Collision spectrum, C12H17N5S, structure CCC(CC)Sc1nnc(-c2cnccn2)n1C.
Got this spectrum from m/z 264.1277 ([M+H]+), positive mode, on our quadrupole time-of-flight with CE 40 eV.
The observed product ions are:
m/z 74.006,3 | 79.029,14 = C4H3N2+ | 82.052,10 | 89.017,3 | 106.041,5 | 107.048,5 | 109.064,4 | 119.048,19 | 120.056,36 | 135.067,25 | 163.008,3 = C6H3N4S+ | 194.050,100 = C7H8N5S+.
